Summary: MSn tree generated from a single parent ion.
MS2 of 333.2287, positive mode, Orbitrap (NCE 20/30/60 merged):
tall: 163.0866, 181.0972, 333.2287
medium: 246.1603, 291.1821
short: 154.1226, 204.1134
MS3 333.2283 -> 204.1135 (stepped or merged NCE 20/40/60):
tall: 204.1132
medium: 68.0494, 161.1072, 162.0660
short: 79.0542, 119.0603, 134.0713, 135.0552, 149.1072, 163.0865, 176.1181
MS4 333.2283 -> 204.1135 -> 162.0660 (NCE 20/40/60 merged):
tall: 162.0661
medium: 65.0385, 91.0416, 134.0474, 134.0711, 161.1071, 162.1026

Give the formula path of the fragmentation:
C18H29N4O2+ -(C7H15NO)-> C11H14N3O+ -(C3H6)-> C8H8N3O+
adduct: [M+H]+
formula: C18H28N4O2
smiles: CC1CN(C(=O)c2nn(C)c3c2CCCC3)CC1N1CCOCC1
